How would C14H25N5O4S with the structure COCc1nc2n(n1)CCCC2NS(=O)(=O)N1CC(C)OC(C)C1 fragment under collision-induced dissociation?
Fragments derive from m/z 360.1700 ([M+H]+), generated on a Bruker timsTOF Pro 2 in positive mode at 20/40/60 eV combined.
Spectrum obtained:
dominant (above 30% of base peak) | 116.108 [C6H14NO+] / 213.045 [C7H9N4O2S+] / 245.071 [C8H13N4O3S+] / 360.171 [C14H26N5O4S+]
intermediate (5-30%) | 98.097 [C6H12N+] / 135.080 / 136.087 [C7H10N3+] / 166.098 [C8H12N3O+] / 215.041
minor (below 5%) | 93.046 [C5H5N2+] / 107.074 / 112.077 [C6H10NO+] / 149.083 [C7H9N4+] / 199.065 [C7H11N4OS+] / 247.069
Ion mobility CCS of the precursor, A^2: 185.3
